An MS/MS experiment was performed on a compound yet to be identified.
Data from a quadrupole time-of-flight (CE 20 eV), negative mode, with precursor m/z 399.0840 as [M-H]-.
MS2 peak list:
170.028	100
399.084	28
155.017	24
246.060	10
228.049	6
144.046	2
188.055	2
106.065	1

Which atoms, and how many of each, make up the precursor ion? C20H19N2O3S2-. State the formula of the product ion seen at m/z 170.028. C7H8NO2S-. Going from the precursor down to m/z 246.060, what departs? C7H7NOS. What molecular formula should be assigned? C20H20N2O3S2. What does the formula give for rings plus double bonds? 12. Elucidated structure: Cc1ccc(S(=O)(=O)N(CC(=O)NCc2cccs2)c2ccccc2)cc1.
